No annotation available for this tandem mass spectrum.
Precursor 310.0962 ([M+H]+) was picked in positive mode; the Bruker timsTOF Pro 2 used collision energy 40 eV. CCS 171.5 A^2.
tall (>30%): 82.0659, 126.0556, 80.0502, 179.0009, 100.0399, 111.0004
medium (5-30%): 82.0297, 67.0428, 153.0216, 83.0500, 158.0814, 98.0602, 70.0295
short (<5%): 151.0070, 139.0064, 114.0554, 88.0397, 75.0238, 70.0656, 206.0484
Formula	C14H16ClN3O3
Smiles	c1(-c2cccc(Cl)c2)noc(N2CC(OC)CC2CO)n1
